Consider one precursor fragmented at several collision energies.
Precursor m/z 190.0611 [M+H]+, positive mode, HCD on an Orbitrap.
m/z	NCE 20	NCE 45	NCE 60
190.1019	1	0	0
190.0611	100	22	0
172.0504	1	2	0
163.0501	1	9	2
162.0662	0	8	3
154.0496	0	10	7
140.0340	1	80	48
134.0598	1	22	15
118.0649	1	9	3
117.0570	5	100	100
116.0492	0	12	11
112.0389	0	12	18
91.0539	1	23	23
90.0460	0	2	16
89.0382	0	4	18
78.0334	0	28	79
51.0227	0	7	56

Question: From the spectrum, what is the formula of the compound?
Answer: C9H7N3O2
Question: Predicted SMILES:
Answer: O=C(O)c1ccc(-n2cccn2)nc1
